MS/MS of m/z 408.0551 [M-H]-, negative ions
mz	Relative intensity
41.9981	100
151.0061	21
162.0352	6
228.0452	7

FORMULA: C21H13ClFN3O3
PRECURSOR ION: C21H12ClFN3O3-
DIAGNOSTIC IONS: 41.9981 = cyanate
SMILES: O=C(Cn1cccc(-c2nc(-c3ccccc3Cl)no2)c1=O)c1ccc(F)cc1
INSTRUMENT: Orbitrap ID-X
COLLISION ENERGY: 45% (normalized)
